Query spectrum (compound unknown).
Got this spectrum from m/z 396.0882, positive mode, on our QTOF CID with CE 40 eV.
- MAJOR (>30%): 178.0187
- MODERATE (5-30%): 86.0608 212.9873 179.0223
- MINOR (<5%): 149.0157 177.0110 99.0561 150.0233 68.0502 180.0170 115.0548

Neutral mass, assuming [M+H]+: 396.0882 - 1.0073 = 395.0809 Da.
172 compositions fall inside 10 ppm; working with C18H19Cl2N3O3 (+1.5 ppm; RDBE 10).
Annotated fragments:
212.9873 C10H7Cl2O+, loss of C8H13N3O2
149.0157 C9H6Cl+, loss of C9H14ClN3O3
86.0608 C4H8NO+, loss of C14H12Cl2N2O2
Suggested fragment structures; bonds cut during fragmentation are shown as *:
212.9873 *C(=O)C1CC1c1cccc(Cl)c1Cl
86.0608 *C1CC(O)CN1*
Match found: C18H19Cl2N3O3 / CCc1nnc(C2CC(O)CN2C(=O)C2CC2c2cccc(Cl)c2Cl)o1
